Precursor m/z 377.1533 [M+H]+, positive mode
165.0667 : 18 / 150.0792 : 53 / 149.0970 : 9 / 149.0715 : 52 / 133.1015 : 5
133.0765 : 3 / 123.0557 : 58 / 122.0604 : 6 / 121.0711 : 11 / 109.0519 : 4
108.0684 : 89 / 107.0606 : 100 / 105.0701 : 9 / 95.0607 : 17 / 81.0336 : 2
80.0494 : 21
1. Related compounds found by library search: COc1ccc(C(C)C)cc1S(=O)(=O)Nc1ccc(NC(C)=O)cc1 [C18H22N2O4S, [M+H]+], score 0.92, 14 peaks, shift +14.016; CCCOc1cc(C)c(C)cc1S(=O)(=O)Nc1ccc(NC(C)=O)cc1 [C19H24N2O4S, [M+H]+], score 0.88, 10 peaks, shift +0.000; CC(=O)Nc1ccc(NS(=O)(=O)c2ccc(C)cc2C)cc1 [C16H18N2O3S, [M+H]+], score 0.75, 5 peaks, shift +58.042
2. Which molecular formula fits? C19H24N2O4S
3. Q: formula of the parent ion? C19H25N2O4S+
4. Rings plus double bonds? 9
5. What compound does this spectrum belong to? N-{4-[2-methoxy-4-methyl-5-(propan-2-yl)benzenesulfonamido]phenyl}acetamide
6. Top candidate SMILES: COc1cc(C)c(C(C)C)cc1S(=O)(=O)Nc1ccc(NC(C)=O)cc1
7. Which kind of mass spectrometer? Bruker timsTOF Pro 2
8. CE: 40 eV
9. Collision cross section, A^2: 194.4
